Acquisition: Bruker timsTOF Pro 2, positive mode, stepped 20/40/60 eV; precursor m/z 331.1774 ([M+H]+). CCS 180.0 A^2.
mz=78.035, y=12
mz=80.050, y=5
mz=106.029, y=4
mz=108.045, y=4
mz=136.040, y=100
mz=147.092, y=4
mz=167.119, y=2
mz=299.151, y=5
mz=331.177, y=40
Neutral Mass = 330.1692
Candidate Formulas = C16H27ClN2O3 (-2.7 ppm), C17H22N4O3 (+2.8 ppm), C17H30O2S2 (+4.2 ppm), C17H22F4N2 (-5.4 ppm), C12H28FN2O5P (-5.6 ppm); 37 CHNOPSFCl formulas within 10 ppm
Formula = C17H22N4O3
Smiles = COCC1CN(C(=O)c2cccnc2OC)CC1c1cnn(C)c1
